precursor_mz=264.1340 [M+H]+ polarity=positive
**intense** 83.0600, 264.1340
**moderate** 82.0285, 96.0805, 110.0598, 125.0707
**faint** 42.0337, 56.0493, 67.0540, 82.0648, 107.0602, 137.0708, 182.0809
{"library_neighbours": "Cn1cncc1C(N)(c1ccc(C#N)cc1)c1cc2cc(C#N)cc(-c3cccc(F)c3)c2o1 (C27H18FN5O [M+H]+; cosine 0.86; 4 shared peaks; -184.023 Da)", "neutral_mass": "263.1270", "candidate_formulas": "C11H19F2N3S (-0.2 ppm), C13H17N3O3 (-1.0 ppm), C8H18ClN7O (+2.2 ppm), C7H18N7O2P (+2.9 ppm), C8H17F4N3O2 (+3.9 ppm)", "formula": "C13H17N3O3", "smiles": "Cn1cncc1C1C(C(=O)O)CCC(=O)N1C1CC1", "instrument": "Orbitrap ID-X, MSn scans merged into one pseudo-MS2", "collision_energy": "NCE 20/40/45/60 merged"}
